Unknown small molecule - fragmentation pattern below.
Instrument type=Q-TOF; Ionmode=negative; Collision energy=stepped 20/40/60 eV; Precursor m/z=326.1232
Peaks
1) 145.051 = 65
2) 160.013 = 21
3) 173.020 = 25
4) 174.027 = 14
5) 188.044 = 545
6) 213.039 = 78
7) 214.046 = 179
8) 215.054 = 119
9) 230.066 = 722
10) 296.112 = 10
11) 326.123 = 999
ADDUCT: [M-H]-
PRECURSOR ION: C14H15F3N5O-
FORMULA: C14H16F3N5O
RDBE: 8
GROUPS: alcohol; aniline nitrogen; trifluoromethyl
SMILES: Cc1c(NC2C=CC(CO)C2)nn2c(C(F)(F)F)nnc2c1C
